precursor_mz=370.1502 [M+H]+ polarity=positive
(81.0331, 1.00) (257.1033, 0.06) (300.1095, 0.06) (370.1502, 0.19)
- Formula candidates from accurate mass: C18H27NO3S2 (-0.8 ppm), C18H19N5O4 (-2.1 ppm), C12H24ClF4N3O3 (-3.5 ppm); 37 CHNOPSFCl formulas within 5 ppm
- Formula: C18H19N5O4
- Peak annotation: 300.1095 C14H14N5O3+, 81.0331 C5H5O+
- Candidate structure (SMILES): CC(=O)C(C)n1c(=O)c2c(nc3n(Cc4ccco4)c(C)cn23)n(C)c1=O
- MS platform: Orbitrap ID-X
- Which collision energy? NCE 30%
